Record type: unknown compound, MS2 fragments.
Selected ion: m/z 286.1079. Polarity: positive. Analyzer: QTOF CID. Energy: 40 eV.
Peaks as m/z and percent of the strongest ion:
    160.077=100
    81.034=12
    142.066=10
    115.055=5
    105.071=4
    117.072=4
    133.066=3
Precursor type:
[M+H]+
What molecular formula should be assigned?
C16H15NO4
Structure, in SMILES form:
O=C(O)c1cccc2c1CN(C(=O)Cc1ccoc1)CC2
